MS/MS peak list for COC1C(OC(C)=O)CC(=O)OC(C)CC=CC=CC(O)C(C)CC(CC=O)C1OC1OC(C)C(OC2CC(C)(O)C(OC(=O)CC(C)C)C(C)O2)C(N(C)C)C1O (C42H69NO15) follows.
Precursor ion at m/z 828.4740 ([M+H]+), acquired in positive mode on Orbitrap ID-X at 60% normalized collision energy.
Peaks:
mz	rel_int
57.0698	0.23
73.0522	0.06
79.0540	0.14
81.0697	0.11
83.0490	0.30
85.0646	0.07
88.0756	0.14
98.0964	0.06
109.0647	1.00
